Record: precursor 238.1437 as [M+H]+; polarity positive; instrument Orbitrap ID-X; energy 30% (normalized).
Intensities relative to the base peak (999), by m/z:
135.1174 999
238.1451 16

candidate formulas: C13H19NO3 (-0.3 ppm), C11H21F2NS (+0.6 ppm), C6H19N7OS (-3.2 ppm), C8H20ClN5O (+3.3 ppm); 5 CHNOPSFCl formulas within 5 ppm
formula: C13H19NO3
fragments: 135.1174 C10H15+
smiles: O=C(O)CNC(=O)C12CC3CC(CC(C3)C1)C2
name: 1-adamantecarboxylic acid glycine
